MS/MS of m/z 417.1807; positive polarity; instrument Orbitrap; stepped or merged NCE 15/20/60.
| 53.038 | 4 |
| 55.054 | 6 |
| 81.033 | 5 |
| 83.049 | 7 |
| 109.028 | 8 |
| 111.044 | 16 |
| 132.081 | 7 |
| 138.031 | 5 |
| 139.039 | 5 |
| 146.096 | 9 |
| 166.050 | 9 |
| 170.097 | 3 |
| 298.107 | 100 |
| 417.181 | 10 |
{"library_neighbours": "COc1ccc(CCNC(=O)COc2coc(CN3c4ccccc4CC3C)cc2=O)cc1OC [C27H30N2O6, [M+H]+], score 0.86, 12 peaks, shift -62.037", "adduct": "[M+H]+", "neutral_mass": "416.1736", "formula": "C25H24N2O4", "fragments": "298.107 C17H16NO4+; 166.050 C8H8NO3+; 146.096 C10H12N+; 111.044 C6H7O2+; 109.028 C6H5O2+", "smiles": "O=C(COc1coc(CN2CCc3ccccc3C2)cc1=O)N1CCc2ccccc21"}
